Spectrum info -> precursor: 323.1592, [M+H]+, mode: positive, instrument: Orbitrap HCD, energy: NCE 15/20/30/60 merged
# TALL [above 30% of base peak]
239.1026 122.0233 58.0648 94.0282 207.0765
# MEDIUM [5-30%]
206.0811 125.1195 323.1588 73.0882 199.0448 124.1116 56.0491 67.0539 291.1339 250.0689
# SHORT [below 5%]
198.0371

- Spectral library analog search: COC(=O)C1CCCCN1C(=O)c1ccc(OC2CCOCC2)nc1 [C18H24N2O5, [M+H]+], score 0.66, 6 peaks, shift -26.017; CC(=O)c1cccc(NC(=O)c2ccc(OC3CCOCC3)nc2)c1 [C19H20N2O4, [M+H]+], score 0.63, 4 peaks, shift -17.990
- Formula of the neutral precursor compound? C16H22N2O5
- Identify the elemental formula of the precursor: C16H23N2O5+
- What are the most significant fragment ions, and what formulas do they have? 239.1026 C11H15N2O4+, 207.0765 C10H11N2O3+, 122.0233 C6H4NO2+, 94.0282 C5H4NO+, 58.0648 C3H8N+
- Which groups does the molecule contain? ester; amide; methoxy; pyridine
- Translate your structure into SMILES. COC(=O)CCCNC(=O)c1ccnc(OC2CCOCC2)c1
